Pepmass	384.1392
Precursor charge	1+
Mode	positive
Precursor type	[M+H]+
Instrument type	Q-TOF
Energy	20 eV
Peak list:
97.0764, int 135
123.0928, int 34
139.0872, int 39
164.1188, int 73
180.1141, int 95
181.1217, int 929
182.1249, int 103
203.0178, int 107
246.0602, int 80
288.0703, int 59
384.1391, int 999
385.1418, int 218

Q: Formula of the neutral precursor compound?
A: C17H22FN3O4S
Q: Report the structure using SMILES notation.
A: CCn1cc(C2CN(S(=O)(=O)c3ccc(OC)c(F)c3C)CCO2)cn1
